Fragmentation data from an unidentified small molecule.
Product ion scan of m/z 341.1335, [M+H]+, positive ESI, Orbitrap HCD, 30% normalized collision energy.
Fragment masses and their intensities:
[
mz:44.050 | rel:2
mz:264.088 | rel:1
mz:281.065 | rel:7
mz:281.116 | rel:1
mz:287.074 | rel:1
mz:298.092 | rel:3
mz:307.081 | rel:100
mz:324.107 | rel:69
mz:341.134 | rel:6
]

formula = C14H15F3N6O
name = Syk Inhibitor II
smiles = NCCNc1ncc(C(N)=O)c(Nc2cccc(C(F)(F)F)c2)n1
